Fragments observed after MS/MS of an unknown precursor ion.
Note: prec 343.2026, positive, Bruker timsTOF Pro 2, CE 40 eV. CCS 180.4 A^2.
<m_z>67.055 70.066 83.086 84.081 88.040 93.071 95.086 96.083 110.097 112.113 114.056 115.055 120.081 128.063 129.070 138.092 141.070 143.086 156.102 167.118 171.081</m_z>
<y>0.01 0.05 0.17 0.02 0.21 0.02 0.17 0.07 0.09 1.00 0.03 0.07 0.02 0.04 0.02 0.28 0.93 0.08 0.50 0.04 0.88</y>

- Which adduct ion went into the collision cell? [M+H]+
- Formula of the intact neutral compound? C20H26N2O3
- Any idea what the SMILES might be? COc1ccc2ccccc2c1CNC(=O)N1CCCC(C)(O)CC1
